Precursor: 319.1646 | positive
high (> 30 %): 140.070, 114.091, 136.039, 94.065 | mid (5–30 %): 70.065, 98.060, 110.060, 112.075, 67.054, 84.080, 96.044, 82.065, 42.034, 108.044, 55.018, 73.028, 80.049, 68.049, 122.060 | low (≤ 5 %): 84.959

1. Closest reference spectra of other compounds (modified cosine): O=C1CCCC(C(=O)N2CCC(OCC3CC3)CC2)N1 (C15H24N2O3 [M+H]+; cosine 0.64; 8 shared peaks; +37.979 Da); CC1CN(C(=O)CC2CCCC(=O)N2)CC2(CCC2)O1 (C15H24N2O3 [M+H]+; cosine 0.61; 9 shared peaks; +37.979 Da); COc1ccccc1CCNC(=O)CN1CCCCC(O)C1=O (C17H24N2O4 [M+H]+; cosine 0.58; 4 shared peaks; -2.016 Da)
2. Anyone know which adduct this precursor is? [M+H]+
3. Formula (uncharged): C17H22N2O4
4. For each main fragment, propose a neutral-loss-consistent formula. 140.070 C7H10NO2+; 136.039 C7H6NO2+; 114.091 C6H12NO+
5. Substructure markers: 70.065 = pyrrolinium (proline/pyrrolidine immonium)
6. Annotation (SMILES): CCCOc1ccccc1N1C(=O)CC(N2CCOCC2)C1=O
7. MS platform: Orbitrap ID-X
8. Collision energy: 60% (normalized)
